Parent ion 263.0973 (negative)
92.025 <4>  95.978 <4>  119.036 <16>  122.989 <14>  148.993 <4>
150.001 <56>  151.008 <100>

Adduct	[M-H]-
Neutral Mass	264.1045
Formula	C12H16N4OS
Smiles	COC1CCCC(Sc2nc3ncncc3[nH]2)C1
Instrument	Bruker timsTOF Pro 2
Collision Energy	40 eV
Ccs	173.4
